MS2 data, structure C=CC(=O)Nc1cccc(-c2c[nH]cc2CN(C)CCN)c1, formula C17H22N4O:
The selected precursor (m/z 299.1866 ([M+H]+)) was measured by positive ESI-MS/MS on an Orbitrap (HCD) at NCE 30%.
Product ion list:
225.103 1.00 [C14H13N2O+]; 207.092 0.10 [C14H11N2+]; 197.108 0.06 [C13H13N2+]; 183.092 0.07 [C12H11N2+]; 172.076 0.03; 171.092 0.02 [C11H11N2+]; 75.091 0.76 [C3H11N2+]; 58.065 0.64 [C3H8N+]; 44.049 0.03 [C2H6N+]
